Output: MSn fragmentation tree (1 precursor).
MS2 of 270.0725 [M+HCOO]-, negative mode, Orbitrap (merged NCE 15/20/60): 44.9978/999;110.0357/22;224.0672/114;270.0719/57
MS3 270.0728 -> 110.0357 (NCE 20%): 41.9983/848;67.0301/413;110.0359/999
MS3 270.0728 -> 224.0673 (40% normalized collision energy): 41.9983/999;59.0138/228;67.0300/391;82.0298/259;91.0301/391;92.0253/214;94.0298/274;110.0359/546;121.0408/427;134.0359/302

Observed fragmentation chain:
C10H12N3O6- -(C6H8O5)-> C4H4N3O-
C10H12N3O6- -(CH2O2)-> C9H10N3O4-
What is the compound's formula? C9H11N3O4
In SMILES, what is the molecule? n1c2n(ccc1=N)C1OC(CO)C(O)C1O2
